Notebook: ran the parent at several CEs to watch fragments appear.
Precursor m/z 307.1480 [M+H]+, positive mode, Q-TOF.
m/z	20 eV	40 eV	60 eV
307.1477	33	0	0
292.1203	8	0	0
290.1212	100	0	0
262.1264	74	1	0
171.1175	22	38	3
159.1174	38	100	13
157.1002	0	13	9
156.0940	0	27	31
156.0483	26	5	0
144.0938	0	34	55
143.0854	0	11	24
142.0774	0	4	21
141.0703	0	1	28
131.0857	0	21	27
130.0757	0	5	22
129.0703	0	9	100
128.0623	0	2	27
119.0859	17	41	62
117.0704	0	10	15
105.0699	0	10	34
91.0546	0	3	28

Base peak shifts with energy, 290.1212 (C16H20NO2S+) first, then 129.0703 (C10H9+) at the top of the ramp.
- Write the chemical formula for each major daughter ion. 290.1212 C16H20NO2S+, 262.1264 C15H20NOS+, 159.1174 C12H15+, 157.1002 C12H13+, 156.0940 C12H12+, 156.0483 C7H10NOS+, 144.0938 C11H12+, 143.0854 C11H11+
- Anyone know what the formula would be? C16H22N2O2S
- Deduced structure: Cc1ccc(C2CCCN2C(=O)CSCC(N)=O)cc1C
